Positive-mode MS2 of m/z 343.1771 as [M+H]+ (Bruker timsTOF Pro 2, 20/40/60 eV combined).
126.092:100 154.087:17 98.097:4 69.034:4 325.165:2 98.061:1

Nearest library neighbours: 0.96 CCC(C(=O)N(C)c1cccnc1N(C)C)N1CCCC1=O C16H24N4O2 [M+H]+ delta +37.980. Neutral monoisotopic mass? 342.1692. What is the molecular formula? C18H22N4O3. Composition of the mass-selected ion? C18H23N4O3+. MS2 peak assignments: 154.087 C8H12NO2+; 126.092 C7H12NO+; 98.097 C6H12N+; 69.034 C4H5O+. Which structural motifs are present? amide, lactam, benzene ring. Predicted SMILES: C(C)C(C(=O)NCc1noc(-c2ccccc2C)n1)N1CCCC1=O.
